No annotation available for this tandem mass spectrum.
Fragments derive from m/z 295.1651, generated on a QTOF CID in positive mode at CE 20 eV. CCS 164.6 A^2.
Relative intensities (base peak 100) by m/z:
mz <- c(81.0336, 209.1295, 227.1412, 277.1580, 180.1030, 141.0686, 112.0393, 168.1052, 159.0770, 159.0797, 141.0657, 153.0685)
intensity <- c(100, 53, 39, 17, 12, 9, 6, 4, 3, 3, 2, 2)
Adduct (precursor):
[M+H]+
Composition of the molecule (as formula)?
C15H22N2O4
State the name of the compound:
1-[(furan-2-yl)methyl]-N-(2-hydroxy-2-methylbutyl)-5-oxopyrrolidine-3-carboxamide
What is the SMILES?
CCC(C)(O)CNC(=O)C1CC(=O)N(Cc2ccco2)C1
